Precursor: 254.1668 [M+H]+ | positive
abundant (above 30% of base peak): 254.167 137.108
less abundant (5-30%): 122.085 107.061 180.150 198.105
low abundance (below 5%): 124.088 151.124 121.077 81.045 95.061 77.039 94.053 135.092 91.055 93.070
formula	C13H20FN3O
fragments	198.105 C9H13FN3O+, 95.061 C5H7N2+, 81.045 C4H5N2+
smiles	CC(C)(C)c1cc2n(n1)CCN(C(=O)CCF)C2
instrument	Bruker timsTOF Pro 2
collision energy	20/40/60 eV combined
ccs	159.8
